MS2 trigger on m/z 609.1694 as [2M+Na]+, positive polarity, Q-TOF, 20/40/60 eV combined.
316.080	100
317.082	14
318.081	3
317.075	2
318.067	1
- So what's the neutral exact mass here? 293.0897
- Give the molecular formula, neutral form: C12H17F2NO3S
